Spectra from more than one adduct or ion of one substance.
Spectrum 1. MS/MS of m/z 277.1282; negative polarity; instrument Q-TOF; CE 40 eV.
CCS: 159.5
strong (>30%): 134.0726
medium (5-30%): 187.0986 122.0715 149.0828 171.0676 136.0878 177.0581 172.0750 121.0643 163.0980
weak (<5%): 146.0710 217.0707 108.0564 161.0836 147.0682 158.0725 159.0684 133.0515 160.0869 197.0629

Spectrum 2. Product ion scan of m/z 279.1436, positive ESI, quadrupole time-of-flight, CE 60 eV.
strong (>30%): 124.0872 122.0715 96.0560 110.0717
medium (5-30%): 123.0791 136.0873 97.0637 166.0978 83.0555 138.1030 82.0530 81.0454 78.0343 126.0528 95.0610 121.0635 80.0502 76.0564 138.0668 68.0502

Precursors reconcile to 278.1355 from 277.1282 as [M-H]-, 278.1363 from 279.1436 as [M+H]+.
{"formula": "C11H17F3N4O", "fragments": "from the [M+H]+ precursor, 136.0873 C7H10N3+; 124.0872 C6H10N3+; 122.0715 C6H8N3+; 110.0717 C5H8N3+; 96.0560 C4H6N3+", "smiles": "Cc1n[nH]c(C2CCOC2CN(C)CC(F)(F)F)n1"}
